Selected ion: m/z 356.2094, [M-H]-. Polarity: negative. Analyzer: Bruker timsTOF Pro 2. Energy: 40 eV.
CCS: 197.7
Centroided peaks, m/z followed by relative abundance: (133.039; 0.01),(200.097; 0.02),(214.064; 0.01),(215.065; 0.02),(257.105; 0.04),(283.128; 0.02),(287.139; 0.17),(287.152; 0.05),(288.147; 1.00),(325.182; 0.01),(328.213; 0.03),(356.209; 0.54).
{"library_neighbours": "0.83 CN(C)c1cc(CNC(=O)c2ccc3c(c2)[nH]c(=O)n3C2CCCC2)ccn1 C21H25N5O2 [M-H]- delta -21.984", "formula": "C19H27N5O2", "precursor_ion": "C19H26N5O2-", "fragments": "328.213 C18H26N5O-, 288.147 C14H18N5O2-, 287.152 C15H19N4O2-, 287.139 C14H17N5O2-, 257.105 C13H13N4O2-", "smiles": "CN1CCN(C(=O)c2ccc3c(c2)[nH]c(=O)n3C2CCCC2)C(CN)C1"}
